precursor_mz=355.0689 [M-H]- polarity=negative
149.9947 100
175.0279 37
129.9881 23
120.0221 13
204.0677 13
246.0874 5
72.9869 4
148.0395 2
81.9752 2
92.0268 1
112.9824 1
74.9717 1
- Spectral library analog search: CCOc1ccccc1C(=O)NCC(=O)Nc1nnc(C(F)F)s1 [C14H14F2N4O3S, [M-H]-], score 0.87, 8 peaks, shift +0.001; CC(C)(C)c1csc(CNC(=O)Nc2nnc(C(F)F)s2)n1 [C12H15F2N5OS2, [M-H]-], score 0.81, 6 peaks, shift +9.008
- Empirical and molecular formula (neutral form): C14H14F2N4O3S
- Which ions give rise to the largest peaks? 204.0677 C11H10NO3-, 129.9881 C3HFN3S-
- Key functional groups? amide; benzene ring
- Tentative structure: CCOc1ccc(C(=O)NCC(=O)Nc2nnc(C(F)F)s2)cc1
- Instrument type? Bruker timsTOF Pro 2
- CE: 40 eV
- CCS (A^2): 187.1
